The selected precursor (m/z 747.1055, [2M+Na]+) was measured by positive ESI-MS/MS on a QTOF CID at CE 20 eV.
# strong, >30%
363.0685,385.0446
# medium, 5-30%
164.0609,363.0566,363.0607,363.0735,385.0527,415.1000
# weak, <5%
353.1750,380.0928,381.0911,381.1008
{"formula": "C16H14N2O6S", "smiles": "O=C1COc2ccc(NS(=O)(=O)c3ccc4c(c3)OCCO4)cc2N1"}
